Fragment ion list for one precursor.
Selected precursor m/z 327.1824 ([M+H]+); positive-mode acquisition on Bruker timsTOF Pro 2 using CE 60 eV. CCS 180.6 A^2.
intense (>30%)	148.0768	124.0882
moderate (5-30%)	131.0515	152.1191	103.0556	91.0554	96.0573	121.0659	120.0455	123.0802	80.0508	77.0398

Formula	C18H22N4O2
Smiles	CCn1nc(NC(=O)C2NCCOc3ccccc32)cc1C1CC1
